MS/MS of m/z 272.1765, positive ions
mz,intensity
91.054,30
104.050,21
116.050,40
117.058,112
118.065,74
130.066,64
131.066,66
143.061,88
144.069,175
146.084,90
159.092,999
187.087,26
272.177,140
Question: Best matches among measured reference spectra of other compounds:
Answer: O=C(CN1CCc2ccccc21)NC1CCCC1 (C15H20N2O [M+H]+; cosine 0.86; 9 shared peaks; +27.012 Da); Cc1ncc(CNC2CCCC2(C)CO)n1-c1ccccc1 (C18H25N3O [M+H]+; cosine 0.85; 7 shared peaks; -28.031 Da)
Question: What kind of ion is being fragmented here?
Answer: [M+H]+
Question: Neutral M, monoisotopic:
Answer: 271.1685
Question: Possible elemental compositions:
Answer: C16H21N3O (+2.8 ppm), C14H26NO2P (-3.3 ppm), C15H26ClNO (-3.9 ppm), C10H23F2N3O3 (-5.6 ppm); 9 CHNOPSFCl formulas within 10 ppm
Question: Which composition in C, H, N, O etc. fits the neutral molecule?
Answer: C16H21N3O
Question: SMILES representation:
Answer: CN(CC(=O)N1CCCCC1)c1cccc2cc[nH]c12
Question: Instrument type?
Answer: Bruker timsTOF Pro 2
Question: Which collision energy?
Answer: stepped 20/40/60 eV
Question: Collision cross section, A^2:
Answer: 165.4
